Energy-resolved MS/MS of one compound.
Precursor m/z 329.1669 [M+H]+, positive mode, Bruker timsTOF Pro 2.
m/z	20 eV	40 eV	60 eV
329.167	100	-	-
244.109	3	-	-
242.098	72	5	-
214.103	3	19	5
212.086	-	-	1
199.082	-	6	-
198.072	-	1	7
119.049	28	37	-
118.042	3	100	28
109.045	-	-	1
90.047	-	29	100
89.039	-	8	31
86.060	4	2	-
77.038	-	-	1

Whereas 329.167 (C19H22FN2O2+) is the most intense fragment under gentle conditions, 90.047 (C7H6+) prevails under harsh ones.
FRAGMENTS: 242.098 C15H13FNO+; 214.103 C14H13FN+; 119.049 C8H7O+; 118.042 C8H6O+; 90.047 C7H6+; 89.039 C7H5+
FORMULA: C19H21FN2O2
SMILES: Cc1ccc(NC(=O)c2ccc(CN3CCOCC3)cc2)cc1F
